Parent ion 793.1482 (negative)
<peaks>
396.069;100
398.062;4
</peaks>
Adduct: [2M-H]-
Formula: C16H19N3O5S2
Instrument: Bruker timsTOF Pro 2
Collision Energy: 40 eV
Ccs: 256.7
